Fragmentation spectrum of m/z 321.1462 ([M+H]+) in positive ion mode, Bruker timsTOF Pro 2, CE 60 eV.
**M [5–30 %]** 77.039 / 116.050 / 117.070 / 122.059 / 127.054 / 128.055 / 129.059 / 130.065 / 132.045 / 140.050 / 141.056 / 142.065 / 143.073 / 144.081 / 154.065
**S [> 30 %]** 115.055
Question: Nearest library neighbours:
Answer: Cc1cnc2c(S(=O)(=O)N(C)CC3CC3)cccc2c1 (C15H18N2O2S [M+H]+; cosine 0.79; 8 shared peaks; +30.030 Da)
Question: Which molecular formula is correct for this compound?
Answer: C17H16N6O
Question: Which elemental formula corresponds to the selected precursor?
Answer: C17H17N6O+
Question: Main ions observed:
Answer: 144.081 C10H10N+; 143.073 C10H9N+; 142.065 C10H8N+; 141.056 C10H7N+; 140.050 C10H6N+; 130.065 C9H8N+; 127.054 C10H7+; 116.050 C8H6N+
Question: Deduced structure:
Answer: COc1cc(CNc2cc(C)nc3ncnn23)c2ccccc2n1
Question: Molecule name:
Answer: N-[(2-methoxyquinolin-4-yl)methyl]-5-methyl-[1,2,4]triazolo[1,5-a]pyrimidin-7-amine
